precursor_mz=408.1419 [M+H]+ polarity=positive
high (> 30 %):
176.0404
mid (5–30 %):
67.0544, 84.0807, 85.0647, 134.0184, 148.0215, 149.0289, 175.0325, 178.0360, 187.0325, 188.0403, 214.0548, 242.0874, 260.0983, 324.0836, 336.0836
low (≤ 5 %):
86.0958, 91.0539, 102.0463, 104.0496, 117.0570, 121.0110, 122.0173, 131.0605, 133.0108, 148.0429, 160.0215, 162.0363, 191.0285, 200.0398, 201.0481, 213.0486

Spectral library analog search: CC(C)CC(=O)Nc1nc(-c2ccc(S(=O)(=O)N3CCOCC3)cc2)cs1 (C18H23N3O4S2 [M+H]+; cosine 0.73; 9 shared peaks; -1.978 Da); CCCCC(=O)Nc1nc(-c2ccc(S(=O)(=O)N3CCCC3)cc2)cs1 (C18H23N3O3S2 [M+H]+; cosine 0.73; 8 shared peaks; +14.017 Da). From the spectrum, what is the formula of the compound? C19H25N3O3S2. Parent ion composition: C19H26N3O3S2+. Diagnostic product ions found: 84.0807 = tetrahydropyridinium (piperidine type). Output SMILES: O=S(=O)(c1ccc(-c2csc(NCC3CCCO3)n2)cc1)N1CCCCC1. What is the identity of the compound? N-[(oxolan-2-yl)methyl]-4-[4-(piperidine-1-sulfonyl)phenyl]-1,3-thiazol-2-amine. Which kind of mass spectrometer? Bruker timsTOF Pro 2. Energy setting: 60 eV. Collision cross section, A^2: 204.4.
